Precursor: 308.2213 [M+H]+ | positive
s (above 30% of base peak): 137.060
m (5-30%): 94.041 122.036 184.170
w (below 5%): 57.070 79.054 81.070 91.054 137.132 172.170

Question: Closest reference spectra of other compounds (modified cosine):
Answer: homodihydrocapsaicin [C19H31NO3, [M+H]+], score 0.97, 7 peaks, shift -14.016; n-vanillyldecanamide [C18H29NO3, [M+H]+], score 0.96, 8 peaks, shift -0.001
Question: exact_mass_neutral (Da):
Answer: 307.2147
Question: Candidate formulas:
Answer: C13H30ClN5O (+0.4 ppm), C12H30N5O2P (+1.0 ppm), C16H31F2NS (-1.6 ppm), C18H29NO3 (-2.3 ppm), C11H29N7OS (-4.6 ppm); 6 CHNOPSFCl formulas within 5 ppm
Question: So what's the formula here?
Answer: C18H29NO3
Question: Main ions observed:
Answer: 184.170 C11H22NO+, 137.060 C8H9O2+, 122.036 C7H6O2+
Question: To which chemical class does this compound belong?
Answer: Phenols / Methoxyphenols
Question: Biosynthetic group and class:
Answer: Alkaloids; Pseudoalkaloids; Capsaicins and Capsaicinoids
Question: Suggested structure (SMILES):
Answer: C(=O)(CCCCCCC(C)C)NCc1ccc(O)c(OC)c1
Question: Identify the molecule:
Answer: Dihydrocapsaicin
Question: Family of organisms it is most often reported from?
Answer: Solanaceae
Question: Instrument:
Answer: Orbitrap ID-X
Question: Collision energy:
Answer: stepped or merged NCE 15/20/60
